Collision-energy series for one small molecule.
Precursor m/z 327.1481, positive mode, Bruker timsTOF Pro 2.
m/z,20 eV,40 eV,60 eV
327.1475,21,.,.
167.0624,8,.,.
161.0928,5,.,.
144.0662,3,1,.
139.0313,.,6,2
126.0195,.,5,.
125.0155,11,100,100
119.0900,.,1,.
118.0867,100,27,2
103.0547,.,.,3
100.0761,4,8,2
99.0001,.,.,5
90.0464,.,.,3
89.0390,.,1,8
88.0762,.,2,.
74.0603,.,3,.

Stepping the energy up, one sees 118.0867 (C5H12NO2+) lose its lead to 125.0155 (C7H6Cl+).
Q: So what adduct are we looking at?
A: [M+H]+
Q: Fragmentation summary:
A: 125.0155 C7H6Cl+, 118.0867 C5H12NO2+
Q: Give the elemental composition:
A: C16H23ClN2O3
Q: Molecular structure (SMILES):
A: CC(C)C(NC(=O)N1CCOC(CO)C1)c1ccccc1Cl
